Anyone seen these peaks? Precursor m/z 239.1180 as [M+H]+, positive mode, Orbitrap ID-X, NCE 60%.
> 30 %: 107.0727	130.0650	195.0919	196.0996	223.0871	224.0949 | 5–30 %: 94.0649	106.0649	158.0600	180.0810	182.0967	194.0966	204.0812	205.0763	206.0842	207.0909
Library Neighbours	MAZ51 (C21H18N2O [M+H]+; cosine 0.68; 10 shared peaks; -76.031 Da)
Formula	C15H14N2O
Neutral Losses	CH3 (a methyl radical) to 224.0949
Rdbe	10
Smiles	Cc1cc(C)c(C=C2C(=O)Nc3ccccc32)[nH]1
Name	Semaxanib
